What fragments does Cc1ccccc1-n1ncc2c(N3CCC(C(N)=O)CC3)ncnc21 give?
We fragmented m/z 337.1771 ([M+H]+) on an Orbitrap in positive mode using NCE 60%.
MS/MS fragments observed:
above 30% of base peak | 238.109 [C13H12N5+]
5-30% | 292.156 [C17H18N5+] 264.124 [C15H14N5+] 337.177 [C18H21N6O+] 211.098 [C12H11N4+] 226.109 [C12H12N5+] 223.085 [C12H9N5+] 320.150 [C18H18N5O+] 69.070 [C5H9+] 112.075 [C6H10NO+] 55.054 [C4H7+]
below 5% | 67.054 [C5H7+]
